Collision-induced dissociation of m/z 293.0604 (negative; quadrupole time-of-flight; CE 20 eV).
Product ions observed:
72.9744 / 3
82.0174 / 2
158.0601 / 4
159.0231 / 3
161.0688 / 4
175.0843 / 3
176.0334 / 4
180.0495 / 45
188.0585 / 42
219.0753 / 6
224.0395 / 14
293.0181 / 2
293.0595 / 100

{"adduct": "[M-H]-", "formula": "C13H14N2O4S", "smiles": "O=C(CN1CSCC1=O)NCc1cccc(C(=O)O)c1", "name": "3-{[2-(4-oxo-1,3-thiazolidin-3-yl)acetamido]methyl}benzoic acid"}
